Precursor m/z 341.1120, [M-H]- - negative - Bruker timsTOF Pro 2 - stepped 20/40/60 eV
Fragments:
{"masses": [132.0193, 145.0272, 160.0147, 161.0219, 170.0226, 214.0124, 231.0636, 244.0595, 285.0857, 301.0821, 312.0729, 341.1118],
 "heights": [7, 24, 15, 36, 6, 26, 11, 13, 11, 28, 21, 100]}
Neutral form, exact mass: 342.1191. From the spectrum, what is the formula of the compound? C16H17F3N2O3. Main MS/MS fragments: 312.0729 C14H11F3N2O3-, 301.0821 C13H12F3N2O3-, 244.0595 C11H9F3NO2-, 231.0636 C11H10F3O2-, 214.0124 C9H3F3NO2-, 161.0219 C7H4F3O-, 160.0147 C7H3F3O-, 145.0272 C7H4F3-. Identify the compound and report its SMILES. C=CCOc1ccc(C(F)(F)F)cc1C(=O)NC1CCC(=O)NC1.
